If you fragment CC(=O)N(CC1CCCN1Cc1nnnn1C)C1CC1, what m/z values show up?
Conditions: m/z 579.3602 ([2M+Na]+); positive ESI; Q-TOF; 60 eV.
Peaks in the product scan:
**S [30-100%]** 126.092 [C7H12NO+]; 195.150 [C11H19N2O+]; 301.175 [C13H22N6NaO+]
**M [5-30%]** 84.082 [C5H10N+]; 177.100 [C8H14N2NaO+]; 217.132 [C11H18N2NaO+]; 244.143
Ion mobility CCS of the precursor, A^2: 235.5
